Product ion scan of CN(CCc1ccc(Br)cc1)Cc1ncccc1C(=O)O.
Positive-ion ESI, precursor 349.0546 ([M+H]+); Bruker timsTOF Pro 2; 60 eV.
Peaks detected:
<5%: 136.0395 [C7H6NO2+] 108.0451 [C6H6NO+] 94.0659 [C6H8N+] 93.0582 [C6H7N+] 92.0502 [C6H6N+] 80.0503 [C5H6N+]. 5-30%: 182.9812 [C8H8Br+] 103.0550 [C8H7+] 78.0472 [C6H6+] 77.0394 [C6H5+]. >30%: 104.0626 [C8H8+].
CCS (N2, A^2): 166.5
